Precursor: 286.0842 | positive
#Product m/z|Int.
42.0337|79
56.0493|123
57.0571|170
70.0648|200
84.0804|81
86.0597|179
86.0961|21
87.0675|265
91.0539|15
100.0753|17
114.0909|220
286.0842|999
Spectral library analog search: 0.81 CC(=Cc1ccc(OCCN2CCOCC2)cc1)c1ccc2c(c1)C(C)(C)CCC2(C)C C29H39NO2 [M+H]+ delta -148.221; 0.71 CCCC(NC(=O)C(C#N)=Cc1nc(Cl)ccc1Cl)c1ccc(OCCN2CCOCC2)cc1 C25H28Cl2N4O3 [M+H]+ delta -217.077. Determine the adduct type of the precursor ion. [M+H]+. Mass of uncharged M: 285.0768. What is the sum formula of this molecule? C13H16ClNO4. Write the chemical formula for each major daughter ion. 114.0909 C6H12NO+, 87.0675 C4H9NO+, 86.0597 C4H8NO+, 70.0648 C4H8N+, 57.0571 C3H7N+. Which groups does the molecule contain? carboxylic acid; tertiary amine; benzene ring; morpholine; aryl chloride. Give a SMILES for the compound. O=C(O)c1ccc(OCCN2CCOCC2)c(Cl)c1. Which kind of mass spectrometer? Orbitrap ID-X. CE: merged NCE 20/45/60.
